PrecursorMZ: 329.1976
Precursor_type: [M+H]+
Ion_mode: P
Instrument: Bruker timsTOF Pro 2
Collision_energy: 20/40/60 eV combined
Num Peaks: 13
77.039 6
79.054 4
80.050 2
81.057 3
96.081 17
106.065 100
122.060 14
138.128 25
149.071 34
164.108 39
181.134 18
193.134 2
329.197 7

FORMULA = C18H24N4O2
SMILES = Cc1cc(C(=O)NCc2ccc(NC(N)=O)cc2)c(C)n1C(C)C
